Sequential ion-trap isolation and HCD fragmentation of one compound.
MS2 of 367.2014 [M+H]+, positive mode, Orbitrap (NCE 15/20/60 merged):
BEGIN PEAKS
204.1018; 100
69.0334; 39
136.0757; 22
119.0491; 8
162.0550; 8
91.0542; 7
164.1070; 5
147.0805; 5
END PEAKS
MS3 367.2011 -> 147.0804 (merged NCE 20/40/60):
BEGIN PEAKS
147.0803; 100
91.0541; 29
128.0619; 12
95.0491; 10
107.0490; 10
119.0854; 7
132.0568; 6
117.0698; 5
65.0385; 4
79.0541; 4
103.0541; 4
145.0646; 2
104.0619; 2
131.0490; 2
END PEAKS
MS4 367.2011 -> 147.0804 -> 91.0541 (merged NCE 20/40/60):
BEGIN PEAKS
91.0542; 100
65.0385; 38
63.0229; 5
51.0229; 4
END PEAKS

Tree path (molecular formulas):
C22H27N2O3+ -(C12H16N2O2)-> C10H11O+ -(C3H4O)-> C7H7+
FORMULA: C22H26N2O3
SMILES: CCC1Oc2cc(C(C)NCCc3ccc4c(c3)CCO4)ccc2NC1=O
